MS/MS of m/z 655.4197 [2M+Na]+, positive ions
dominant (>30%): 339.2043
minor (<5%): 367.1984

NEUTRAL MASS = 316.2151
FORMULA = C19H28N2O2
INSTRUMENT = Bruker timsTOF Pro 2
COLLISION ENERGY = 20/40/60 eV combined
CCS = 263.6
